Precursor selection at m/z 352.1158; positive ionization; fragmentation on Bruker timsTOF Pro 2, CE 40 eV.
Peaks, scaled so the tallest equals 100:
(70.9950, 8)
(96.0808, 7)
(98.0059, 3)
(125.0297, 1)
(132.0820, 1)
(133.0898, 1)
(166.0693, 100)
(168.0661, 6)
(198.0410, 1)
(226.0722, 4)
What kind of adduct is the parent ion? [M+H]+. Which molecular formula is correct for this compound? C16H21N3O2S2. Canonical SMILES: Cc1cc(NC(=O)C(C)SCc2csc(C3CCCC3)n2)no1.
